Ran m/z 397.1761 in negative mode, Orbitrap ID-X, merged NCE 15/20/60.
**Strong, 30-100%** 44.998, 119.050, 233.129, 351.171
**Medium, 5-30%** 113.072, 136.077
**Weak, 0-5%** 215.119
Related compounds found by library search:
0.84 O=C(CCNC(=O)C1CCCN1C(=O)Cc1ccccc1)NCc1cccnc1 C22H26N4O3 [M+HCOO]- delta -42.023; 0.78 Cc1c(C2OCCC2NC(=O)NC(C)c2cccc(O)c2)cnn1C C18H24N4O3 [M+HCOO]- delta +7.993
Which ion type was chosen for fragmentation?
[M+HCOO]-
Empirical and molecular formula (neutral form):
C21H24N2O3
Annotate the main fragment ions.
351.171 C21H23N2O3-, 233.129 C13H17N2O2-, 136.077 C8H10NO-, 119.050 C8H7O-, 113.072 C5H9N2O-
Losses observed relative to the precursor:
CH2O2 (formic acid from the adduct) to 351.171
Notes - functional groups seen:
amide, phenol, benzene ring, pyrrolidine
Q: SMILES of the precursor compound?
CC(NC(=O)C1CCCN1C(=O)Cc1ccccc1)c1cccc(O)c1
